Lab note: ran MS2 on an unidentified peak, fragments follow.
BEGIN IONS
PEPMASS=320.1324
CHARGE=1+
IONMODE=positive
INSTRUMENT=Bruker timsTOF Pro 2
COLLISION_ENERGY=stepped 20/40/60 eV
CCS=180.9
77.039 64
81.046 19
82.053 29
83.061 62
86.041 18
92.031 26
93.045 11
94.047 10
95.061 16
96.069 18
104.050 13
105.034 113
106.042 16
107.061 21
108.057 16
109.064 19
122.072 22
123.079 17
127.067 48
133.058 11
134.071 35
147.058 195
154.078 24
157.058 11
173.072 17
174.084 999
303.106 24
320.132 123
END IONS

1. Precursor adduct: [M+H]+
2. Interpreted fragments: 174.084 C7H10F2N3+; 134.071 C7H8N3+; 83.061 C4H7N2+; 77.039 C6H5+
3. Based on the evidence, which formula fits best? C15H15F2N5O
4. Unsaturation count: 10
5. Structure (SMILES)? CC(Nc1cnn(CC(F)F)c1)c1nnc(-c2ccccc2)o1
